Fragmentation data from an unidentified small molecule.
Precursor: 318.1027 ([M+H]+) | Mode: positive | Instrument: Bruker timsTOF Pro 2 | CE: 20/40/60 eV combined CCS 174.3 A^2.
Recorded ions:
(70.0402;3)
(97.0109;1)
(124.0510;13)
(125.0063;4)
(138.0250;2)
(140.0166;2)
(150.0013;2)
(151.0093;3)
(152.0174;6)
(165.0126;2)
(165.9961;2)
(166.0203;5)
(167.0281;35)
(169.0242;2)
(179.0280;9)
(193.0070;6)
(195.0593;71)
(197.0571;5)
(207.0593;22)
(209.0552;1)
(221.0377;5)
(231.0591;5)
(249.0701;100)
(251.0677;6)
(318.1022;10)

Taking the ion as [M+H]+, the neutral mass is 318.1027 - 1.0073 = 317.0954 Da.
Elemental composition C14H15N5O2S (+2.5 ppm, RDBE 10), picked from 56 formulas within 10 ppm.
Fragment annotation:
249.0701 C12H13N2O2S+, loss of C2H3N3
207.0593 C10H11N2OS+, loss of C4H5N3O
195.0593 C9H11N2OS+, loss of C5H5N3O
193.0070 C8H5N2O2S+, loss of C6H11N3
179.0280 C8H7N2OS+, loss of C6H9N3O
167.0281 C7H7N2OS+, loss of C7H9N3O
124.0510 C5H6N3O+, loss of C9H10N2OS
Fragment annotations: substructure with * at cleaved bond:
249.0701 *CCC(=O)Nc1nc2ccc(OCC)cc2s1
207.0593 *CCC(=O)Nc1nc2ccc(*)cc2s1
195.0593 *Nc1nc2ccc(OCC)cc2s1
193.0070 *Oc1ccc2nc(NC(*)=O)sc2c1
With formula C14H15N5O2S, the structure that explains the spectrum is CCOc1ccc2nc(NC(=O)CCn3cncn3)sc2c1.
Isomers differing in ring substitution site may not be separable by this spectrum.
